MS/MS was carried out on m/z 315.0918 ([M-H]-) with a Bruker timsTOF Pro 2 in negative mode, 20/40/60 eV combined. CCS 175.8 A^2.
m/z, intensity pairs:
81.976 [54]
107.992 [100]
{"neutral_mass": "316.0994", "formula": "C15H16N4O2S", "smiles": "CCn1cc(C2OCCC2NC(=O)c2sccc2C#N)cn1", "name": "3-cyano-N-[(2R,3S)-2-(1-ethyl-1H-pyrazol-4-yl)oxolan-3-yl]thiophene-2-carboxamide"}
